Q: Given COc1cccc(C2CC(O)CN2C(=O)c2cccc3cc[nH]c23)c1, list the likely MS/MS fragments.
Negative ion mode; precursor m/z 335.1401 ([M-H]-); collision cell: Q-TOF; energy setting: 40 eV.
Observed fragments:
strong (>30%): 116.0512 173.0697
medium (5-30%): 146.0609 208.0777
